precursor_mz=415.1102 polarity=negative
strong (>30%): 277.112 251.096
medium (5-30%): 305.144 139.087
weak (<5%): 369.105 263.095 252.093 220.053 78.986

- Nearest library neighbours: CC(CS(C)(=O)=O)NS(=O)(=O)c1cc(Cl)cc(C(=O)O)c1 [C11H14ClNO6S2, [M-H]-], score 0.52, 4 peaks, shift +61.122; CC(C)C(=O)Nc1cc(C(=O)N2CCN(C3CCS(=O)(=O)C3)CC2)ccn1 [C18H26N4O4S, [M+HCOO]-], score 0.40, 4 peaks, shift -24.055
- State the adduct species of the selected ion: [M+HCOO]-
- Candidate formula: C17H23ClN2O3S
- Identify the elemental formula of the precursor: C18H24ClN2O5S-
- Can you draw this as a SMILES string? O=C(CN1CCS(=O)(=O)CC1)NC1(c2cccc(Cl)c2)CCCC1
- Instrument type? Bruker timsTOF Pro 2
- CE: 40 eV
- CCS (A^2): 194.0
